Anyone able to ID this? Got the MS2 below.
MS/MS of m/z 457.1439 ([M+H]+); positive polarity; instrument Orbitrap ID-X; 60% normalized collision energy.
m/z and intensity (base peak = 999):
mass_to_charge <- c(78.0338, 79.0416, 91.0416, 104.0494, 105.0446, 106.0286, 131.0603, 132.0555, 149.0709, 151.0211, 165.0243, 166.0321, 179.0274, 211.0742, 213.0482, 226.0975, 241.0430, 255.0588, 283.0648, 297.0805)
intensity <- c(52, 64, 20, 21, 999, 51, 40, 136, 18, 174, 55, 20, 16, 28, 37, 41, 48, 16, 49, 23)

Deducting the [M+H]+ adduct from the precursor gives 457.1439 - 1.0073 = 456.1366 Da.
Neutral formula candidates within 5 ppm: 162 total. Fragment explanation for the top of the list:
C24H20N6O2S -0.5 ppm, 100%
C18H19F3N6O5 -0.6 ppm, 96%
C15H22FN10O2PS -0.7 ppm, 100%
C16H24N8O4S2 +0.9 ppm, 96%
C16H22ClFN10OS -1.1 ppm, 100%
Coverage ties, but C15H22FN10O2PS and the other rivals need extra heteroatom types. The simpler C24H20N6O2S is right (-0.5 ppm; RDBE 18).
With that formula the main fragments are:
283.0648 C14H11N4OS+, loss of C10H10N2O
131.0603 C8H7N2+, loss of C16H14N4O2S
79.0416 C5H5N+, loss of C19H16N5O2S
78.0338 C5H4N+, loss of C19H17N5O2S
Explained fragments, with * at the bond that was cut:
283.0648 *Sc1nnc(-c2ccncc2)n1-c1ccc(OC)cc1
79.0416 *c1ccncc1
78.0338 *c1ccncc1
Annotated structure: JW74 (C24H20N6O2S), c1(-c2ccncc2)nnc(SCc2nc(-c3ccc(C)cc3)no2)n1-c1ccc(OC)cc1
Isomeric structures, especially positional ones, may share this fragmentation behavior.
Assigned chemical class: Organoheterocyclic compounds > Azoles > Oxadiazoles
